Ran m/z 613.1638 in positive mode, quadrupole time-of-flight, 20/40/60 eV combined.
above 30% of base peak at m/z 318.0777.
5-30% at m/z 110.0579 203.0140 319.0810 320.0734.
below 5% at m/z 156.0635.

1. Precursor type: [2M+Na]+
2. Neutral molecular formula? C14H17NO4S
3. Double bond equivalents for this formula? 7
4. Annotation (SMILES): COCCN(CC(=O)O)C(=O)C1CSc2ccccc21
